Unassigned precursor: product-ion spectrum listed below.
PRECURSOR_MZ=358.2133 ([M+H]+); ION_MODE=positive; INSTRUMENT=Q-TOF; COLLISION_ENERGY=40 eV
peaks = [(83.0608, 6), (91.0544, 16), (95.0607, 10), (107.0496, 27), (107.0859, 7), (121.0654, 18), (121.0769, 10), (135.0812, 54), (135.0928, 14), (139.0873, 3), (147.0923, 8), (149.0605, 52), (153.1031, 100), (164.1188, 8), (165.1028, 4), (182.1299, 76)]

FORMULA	C20H27N3O3
SMILES	c1cccc(CCC(=O)N2CC(CO)C(c3cnn(C)c3)C2)c1OCC
NAME	3-(2-ethoxyphenyl)-1-[(3S,4R)-3-(hydroxymethyl)-4-(1-methyl-1H-pyrazol-4-yl)pyrrolidin-1-yl]propan-1-one
